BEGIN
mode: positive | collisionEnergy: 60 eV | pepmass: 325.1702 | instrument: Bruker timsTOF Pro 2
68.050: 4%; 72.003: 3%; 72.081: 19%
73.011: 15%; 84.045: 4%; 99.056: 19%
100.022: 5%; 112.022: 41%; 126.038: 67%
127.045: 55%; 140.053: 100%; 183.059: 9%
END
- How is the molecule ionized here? [M+H]+
- Formula: C15H24N4O2S
- Identify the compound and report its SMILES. C(C)(C)N1CCC(NC(=O)NCC(C)c2nc(C)cs2)C1=O
- Annotated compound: 1-[2-(4-methyl-1,3-thiazol-2-yl)propyl]-3-[2-oxo-1-(propan-2-yl)pyrrolidin-3-yl]urea
